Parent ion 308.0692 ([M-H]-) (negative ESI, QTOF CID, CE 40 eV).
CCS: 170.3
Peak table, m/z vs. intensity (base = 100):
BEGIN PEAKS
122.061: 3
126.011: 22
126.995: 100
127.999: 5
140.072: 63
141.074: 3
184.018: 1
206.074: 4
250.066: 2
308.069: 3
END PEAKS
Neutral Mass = 309.0768
Formula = C15H16ClNO4
Rdbe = 8
Smiles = O=C(COc1ccc(Cl)cc1)NC1CC(C(=O)O)C2CC12
